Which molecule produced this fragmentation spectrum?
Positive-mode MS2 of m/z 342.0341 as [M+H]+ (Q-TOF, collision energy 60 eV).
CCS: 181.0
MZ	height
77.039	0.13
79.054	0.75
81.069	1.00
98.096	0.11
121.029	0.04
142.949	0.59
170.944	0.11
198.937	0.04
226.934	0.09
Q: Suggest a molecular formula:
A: C14H16BrNO4
Q: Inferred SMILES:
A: C(=O)(NCC1CCCC1O)c1cc(Br)cc(C(=O)O)c1
